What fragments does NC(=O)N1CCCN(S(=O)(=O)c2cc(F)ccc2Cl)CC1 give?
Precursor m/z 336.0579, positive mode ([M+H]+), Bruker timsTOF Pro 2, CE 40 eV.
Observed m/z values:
s (above 30% of base peak): 128.990	192.953	126.079	156.997	70.065. m (5-30%): 99.092	291.001	125.071	293.054	141.066	98.085	144.985. w (below 5%): 176.957	250.010	85.076	84.080.
